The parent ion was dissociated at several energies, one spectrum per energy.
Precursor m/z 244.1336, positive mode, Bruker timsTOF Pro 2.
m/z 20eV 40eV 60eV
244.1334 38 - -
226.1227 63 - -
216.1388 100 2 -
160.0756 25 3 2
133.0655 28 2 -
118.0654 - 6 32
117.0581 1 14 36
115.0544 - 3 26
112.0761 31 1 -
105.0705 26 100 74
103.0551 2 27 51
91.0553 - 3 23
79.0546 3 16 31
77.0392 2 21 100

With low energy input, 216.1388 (C14H18NO+) is the prominent product ion; with high energy input, 77.0392 (C6H5+) is.
- Note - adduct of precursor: [M+H]+
- Chemical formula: C15H17NO2
- Inferred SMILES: c1cccc2c1C(C(=O)N1CC(O)C3(CC3)C1)C2
